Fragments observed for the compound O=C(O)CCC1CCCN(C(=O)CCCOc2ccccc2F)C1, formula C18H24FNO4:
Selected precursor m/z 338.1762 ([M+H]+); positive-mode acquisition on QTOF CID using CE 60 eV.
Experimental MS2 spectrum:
96.082	100	C6H10N+
95.086	31	C7H11+
140.108	30	C8H14NO+
81.071	24	C6H9+
79.055	15
138.091	13	C8H12NO+
86.061	10	C4H8NO+
77.040	9
226.143	9	C12H20NO3+
93.071	8
97.047	6	C6H6F+
123.081	6	C8H11O+
125.039	5
110.098	5	C7H12N+
81.059	5	C5H7N+
91.055	4
CCS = 179.5
